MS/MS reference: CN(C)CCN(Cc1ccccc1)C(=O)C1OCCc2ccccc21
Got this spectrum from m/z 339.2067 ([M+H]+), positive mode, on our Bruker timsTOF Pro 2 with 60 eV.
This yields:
MINOR (<5%) | 131.0502 [C9H7O+]
INTERMEDIATE (5-30%) | 115.0550 [C9H7+] / 103.0549 [C8H7+] / 79.0550 [C6H7+] / 77.0394 [C6H5+]
DOMINANT (>30%) | 133.0657 [C9H9O+] / 105.0708 [C8H9+] / 91.0548 [C7H7+]
CCS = 179.8
